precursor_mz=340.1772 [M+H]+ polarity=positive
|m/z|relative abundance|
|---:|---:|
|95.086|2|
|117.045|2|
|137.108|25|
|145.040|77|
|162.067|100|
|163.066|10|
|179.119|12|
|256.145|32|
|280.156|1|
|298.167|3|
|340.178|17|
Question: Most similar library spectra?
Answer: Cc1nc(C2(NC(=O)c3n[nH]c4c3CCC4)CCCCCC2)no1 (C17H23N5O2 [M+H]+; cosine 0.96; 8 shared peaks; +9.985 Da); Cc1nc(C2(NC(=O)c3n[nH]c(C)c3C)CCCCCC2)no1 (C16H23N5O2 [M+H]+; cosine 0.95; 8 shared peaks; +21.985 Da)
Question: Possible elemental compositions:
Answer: C18H21N5O2 (+1.2 ppm), C12H23F2N5O4 (-5.6 ppm), C15H27F2NO3S (+5.8 ppm), C12H26ClN5O4 (+7.6 ppm), C16H20F3N5 (+8.4 ppm); 33 CHNOPSFCl formulas within 10 ppm
Question: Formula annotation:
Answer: C18H21N5O2
Question: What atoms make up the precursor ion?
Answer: C18H22N5O2+
Question: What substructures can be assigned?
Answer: amide, pyrimidine
Question: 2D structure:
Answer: Cc1nc(C2(NC(=O)c3cc4cccn4cn3)CCCCCC2)no1
Question: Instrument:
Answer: Bruker timsTOF Pro 2
Question: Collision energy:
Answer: 20 eV
Question: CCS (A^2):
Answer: 181.2
